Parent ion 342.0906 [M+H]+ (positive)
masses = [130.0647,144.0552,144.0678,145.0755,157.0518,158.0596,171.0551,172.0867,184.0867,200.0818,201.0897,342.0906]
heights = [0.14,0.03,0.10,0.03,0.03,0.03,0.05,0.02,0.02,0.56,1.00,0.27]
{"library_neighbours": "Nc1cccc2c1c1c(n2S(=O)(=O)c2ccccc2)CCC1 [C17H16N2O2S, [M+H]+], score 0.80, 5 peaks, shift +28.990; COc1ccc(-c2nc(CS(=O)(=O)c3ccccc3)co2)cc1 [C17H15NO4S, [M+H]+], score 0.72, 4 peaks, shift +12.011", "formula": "C17H15N3O3S", "fragments": "201.0897 C11H11N3O+; 200.0818 C11H10N3O+; 171.0551 C10H7N2O+; 144.0678 C9H8N2+", "rdbe": "12", "smiles": "Cn1nc(-c2ccccc2NS(=O)(=O)c2ccccc2)ccc1=O", "instrument": "Orbitrap ID-X", "collision_energy": "NCE 20/30/60 merged"}
